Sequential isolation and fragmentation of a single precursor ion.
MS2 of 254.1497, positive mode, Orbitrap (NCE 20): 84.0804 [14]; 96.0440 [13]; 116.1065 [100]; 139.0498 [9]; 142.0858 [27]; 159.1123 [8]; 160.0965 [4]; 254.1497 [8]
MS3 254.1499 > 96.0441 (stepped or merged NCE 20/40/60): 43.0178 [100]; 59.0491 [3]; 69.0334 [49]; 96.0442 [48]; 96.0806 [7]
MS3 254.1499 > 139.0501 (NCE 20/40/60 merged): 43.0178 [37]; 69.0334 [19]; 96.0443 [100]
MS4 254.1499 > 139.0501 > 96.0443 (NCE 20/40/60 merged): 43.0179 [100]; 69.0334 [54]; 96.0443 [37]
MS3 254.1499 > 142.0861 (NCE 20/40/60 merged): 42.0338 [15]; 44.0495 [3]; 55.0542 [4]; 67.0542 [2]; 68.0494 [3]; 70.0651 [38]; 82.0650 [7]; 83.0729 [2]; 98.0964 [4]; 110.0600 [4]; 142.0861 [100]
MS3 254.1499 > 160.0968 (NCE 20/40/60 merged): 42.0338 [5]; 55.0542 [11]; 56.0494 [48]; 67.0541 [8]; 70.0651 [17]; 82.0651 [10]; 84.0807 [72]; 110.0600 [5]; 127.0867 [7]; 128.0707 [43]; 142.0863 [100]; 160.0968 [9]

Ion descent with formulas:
C12H20N3O3+ -(C7H14N2O2)-> C5H6NO+
C12H20N3O3+ -(C6H13NO)-> C6H7N2O2+ -(CHNO)-> C5H6NO+
C12H20N3O3+ -(C5H8N2O)-> C7H12NO2+
ADDUCT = [M+H]+
FORMULA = C12H19N3O3
SMILES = COC1CCCN(C(=O)NCc2ncoc2C)C1
